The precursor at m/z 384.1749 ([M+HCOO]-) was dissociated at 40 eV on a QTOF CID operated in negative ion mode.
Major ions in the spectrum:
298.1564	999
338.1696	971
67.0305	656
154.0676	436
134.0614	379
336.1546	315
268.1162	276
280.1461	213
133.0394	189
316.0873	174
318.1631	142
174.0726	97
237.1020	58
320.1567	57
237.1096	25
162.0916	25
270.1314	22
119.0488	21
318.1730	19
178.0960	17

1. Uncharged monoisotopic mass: 339.1758
2. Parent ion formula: C18H24F2N3O4-
3. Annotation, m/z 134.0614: C8H8NO-
4. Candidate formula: C17H23F2N3O2
5. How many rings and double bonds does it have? 7
6. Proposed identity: rac-6,6-difluoro-N-[(1R,2R)-2-hydroxy-4-[(1H-imidazol-1-yl)methyl]cyclopentyl]spiro[3.3]heptane-2-carboxamide
7. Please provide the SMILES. O=C(NC1CC(Cn2ccnc2)CC1O)C1CC2(C1)CC(F)(F)C2
